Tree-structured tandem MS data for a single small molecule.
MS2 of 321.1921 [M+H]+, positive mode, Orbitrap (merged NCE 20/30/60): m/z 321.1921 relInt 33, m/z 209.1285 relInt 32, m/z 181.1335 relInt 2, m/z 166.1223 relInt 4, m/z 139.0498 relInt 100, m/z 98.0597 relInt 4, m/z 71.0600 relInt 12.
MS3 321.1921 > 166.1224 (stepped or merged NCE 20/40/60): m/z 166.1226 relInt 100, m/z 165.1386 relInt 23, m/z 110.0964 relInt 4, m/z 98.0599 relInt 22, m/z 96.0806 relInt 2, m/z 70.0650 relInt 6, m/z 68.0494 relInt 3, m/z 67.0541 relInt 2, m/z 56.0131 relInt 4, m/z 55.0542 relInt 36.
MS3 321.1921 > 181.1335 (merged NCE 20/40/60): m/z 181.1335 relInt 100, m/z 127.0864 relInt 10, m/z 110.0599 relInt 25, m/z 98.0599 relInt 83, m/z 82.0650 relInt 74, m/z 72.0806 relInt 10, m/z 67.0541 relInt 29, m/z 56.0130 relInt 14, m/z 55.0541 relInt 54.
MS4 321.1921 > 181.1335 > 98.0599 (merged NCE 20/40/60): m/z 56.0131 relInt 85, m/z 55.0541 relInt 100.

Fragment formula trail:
C16H25N4O3+ -(C6H9N3O2)-> C10H16NO+
C16H25N4O3+ -(C6H8N2O2)-> C10H17N2O+ -(C5H9N)-> C5H8NO+
- Which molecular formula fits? C16H24N4O3
- Report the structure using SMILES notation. COc1nn(C)cc1C(=O)N1CCC(C(=O)N2CCCC2)CC1
